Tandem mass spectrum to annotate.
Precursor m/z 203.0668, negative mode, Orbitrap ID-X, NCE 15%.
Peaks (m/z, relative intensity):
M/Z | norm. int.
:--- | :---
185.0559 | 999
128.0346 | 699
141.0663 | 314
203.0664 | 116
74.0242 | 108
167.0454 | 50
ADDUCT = [M-H]-
NEUTRAL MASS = 204.0746
FRAGMENTS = 185.0559 C7H9N2O4-, 141.0663 C6H9N2O2-, 128.0346 C5H6NO3-
FORMULA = C7H12N2O5
CLASS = Organic acids and derivatives > Carboxylic acids and derivatives
GROUPS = carboxylic acid, amide, primary amine
NAME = gamma-Glu-Gly
SMILES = NC(CCC(=O)NCC(=O)O)C(=O)O
REPORTED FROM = Dietes robinsoniana, Dietes iridioides, Dietes bicolor, Agaricus bisporus
